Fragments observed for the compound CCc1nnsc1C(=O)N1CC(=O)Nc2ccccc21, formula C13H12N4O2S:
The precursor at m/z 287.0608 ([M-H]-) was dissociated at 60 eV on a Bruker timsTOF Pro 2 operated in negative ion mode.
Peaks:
117.046	100
141.046	91
145.041	81
155.062	51
182.049	19
183.056	24
201.013	32
215.029	33
CCS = 160.4
